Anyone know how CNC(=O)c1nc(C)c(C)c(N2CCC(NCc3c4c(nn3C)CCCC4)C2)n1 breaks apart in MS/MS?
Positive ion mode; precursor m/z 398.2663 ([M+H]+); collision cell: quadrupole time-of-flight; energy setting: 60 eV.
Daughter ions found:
- > 30 %: 149.108 [C9H13N2+]; 121.078 [C7H9N2+]
- 5–30 %: 134.085 [C8H10N2+]; 108.082
- ≤ 5 %: 133.077 [C8H9N2+]; 120.082 [C8H10N+]; 108.069 [C6H8N2+]; 106.066 [C7H8N+]; 93.058 [C6H7N+]
CCS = 193.5
